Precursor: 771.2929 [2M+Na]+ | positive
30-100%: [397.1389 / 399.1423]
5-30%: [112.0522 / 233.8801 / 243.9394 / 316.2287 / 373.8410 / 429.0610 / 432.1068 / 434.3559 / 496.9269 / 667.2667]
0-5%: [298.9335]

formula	C19H23ClN4O2
smiles	O=C(c1cnn(-c2cccc(Cl)c2)c1)N1CCCC1CN1CCOCC1
instrument	Bruker timsTOF Pro 2
collision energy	20/40/60 eV combined
ccs	263.9
